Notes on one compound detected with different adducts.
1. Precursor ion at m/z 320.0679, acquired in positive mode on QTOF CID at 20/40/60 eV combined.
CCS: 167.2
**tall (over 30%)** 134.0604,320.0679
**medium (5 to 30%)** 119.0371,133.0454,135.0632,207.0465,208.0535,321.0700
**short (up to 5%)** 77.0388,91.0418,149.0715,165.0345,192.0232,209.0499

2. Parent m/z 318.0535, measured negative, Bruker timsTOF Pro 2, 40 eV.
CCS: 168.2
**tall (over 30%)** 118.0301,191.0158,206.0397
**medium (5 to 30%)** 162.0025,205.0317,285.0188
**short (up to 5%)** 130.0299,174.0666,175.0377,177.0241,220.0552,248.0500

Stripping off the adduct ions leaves 319.0606 from 320.0679 as [M+H]+; 319.0608 from 318.0535 as [M-H]-.
Question: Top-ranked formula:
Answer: C12H12F3N3O2S
Question: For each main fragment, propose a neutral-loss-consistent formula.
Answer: from the [M+H]+ precursor, 208.0535 C9H10N3OS+; 77.0388 C6H5+
Question: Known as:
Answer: 1,1,1-trifluoro-3-{[5-(4-methoxyphenyl)-4H-1,2,4-triazol-3-yl]sulfanyl}propan-2-ol
Question: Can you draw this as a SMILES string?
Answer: COc1ccc(-c2nnc(SCC(O)C(F)(F)F)[nH]2)cc1
